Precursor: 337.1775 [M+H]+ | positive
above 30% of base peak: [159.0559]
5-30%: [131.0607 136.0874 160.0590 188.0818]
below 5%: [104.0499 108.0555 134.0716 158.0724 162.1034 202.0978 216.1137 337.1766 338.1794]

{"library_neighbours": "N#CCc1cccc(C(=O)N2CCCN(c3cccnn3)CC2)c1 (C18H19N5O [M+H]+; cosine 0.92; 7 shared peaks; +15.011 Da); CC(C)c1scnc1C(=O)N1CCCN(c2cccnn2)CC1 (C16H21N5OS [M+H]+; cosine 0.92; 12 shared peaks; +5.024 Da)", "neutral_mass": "336.1699", "formula": "C18H20N6O", "fragments": "216.1137 C12H14N3O+, 188.0818 C10H10N3O+, 159.0559 C9H7N2O+, 136.0874 C7H10N3+, 131.0607 C8H7N2+", "smiles": "Cc1ccn2cc(C(=O)N3CCCN(c4cccnn4)CC3)nc2c1", "instrument": "Bruker timsTOF Pro 2", "collision_energy": "40 eV", "ccs": "175.7"}
